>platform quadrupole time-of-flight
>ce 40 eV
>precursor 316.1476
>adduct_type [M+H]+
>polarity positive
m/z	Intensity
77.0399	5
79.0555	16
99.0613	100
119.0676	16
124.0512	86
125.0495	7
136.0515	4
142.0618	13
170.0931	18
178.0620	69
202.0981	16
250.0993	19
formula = C14H19F2N3O3
smiles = CCOC(=O)c1cn(C)nc1NC(=O)C1CCC(F)(F)CC1
